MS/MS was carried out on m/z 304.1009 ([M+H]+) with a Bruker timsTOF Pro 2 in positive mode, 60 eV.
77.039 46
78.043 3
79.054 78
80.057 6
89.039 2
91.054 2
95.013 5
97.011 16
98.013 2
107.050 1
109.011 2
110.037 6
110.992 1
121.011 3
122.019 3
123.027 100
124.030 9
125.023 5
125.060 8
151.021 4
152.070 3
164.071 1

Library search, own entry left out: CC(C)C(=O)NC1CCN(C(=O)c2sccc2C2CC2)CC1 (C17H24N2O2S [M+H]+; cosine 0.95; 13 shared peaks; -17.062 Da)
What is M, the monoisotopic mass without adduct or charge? 303.0929
Which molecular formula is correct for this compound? C16H17NO3S
Substructure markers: 77.039 = phenyl
Identify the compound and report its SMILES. O(C)c1ccc(NC(=O)c2sccc2C2CC2)cc1OC
